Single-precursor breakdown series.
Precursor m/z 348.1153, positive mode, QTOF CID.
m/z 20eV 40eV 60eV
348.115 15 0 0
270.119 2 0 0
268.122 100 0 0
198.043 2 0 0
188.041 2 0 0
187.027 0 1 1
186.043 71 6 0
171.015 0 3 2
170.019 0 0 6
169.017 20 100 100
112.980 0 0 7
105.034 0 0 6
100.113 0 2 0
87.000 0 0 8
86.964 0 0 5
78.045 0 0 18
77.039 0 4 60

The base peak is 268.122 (C13H19ClN3O+) when the collision energy is low and 169.017 (C7H6ClN2O+) when it is high.
By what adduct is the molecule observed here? [M+H]+
So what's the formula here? C14H22ClN3O3S
Enter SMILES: O=S(C)(=O)C(CC)(CC)CNC(=O)c1[nH]nc(C2CC2)c1Cl
